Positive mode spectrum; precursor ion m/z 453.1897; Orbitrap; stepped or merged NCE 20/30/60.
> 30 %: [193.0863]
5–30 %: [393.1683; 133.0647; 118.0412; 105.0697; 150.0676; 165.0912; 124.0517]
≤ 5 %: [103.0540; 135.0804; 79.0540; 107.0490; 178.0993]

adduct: [M+Na]+
candidate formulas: C15H32F2N6O2S2 (+2.0 ppm), C11H28F5N8O2P (+2.7 ppm), C24H30O7 (+3.1 ppm); 70 CHNOPSFCl formulas within 5 ppm
formula: C24H30O7
fragments: 393.1683 C22H26NaO5+, 193.0863 C11H13O3+, 165.0912 C10H13O2+, 150.0676 C9H10O2+, 133.0647 C9H9O+, 124.0517 C7H8O2+, 118.0412 C8H6O+, 105.0697 C8H9+
neutral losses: C2H4O2 (acetic acid) to 393.1683
class: Benzene and substituted derivatives / Benzyloxycarbonyls
np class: Shikimates and Phenylpropanoids > Lignans > Neolignans
smiles: C=CCc1cc(OC)c(OC(C)C(OC(C)=O)c2ccc(OC)c(OC)c2)c(OC)c1
name: Maceneolignan H
reported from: Myristica fragrans
